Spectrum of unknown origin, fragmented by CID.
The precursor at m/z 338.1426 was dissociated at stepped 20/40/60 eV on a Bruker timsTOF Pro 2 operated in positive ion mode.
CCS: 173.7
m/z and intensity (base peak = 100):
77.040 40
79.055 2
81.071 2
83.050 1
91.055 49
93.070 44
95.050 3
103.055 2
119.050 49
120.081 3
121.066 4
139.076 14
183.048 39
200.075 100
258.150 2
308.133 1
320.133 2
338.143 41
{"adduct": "[M+H]+", "precursor_ion": "C17H24NO4S+", "diagnostic_ions": "91.055 = benzyl/tropylium, 77.040 = phenyl", "formula": "C17H23NO4S", "smiles": "c1ccc(CNC(=O)C2CC23CCOCC3)c(CS(C)(=O)=O)c1", "name": "N-{[2-(methanesulfonylmethyl)phenyl]methyl}-6-oxaspiro[2.5]octane-1-carboxamide"}
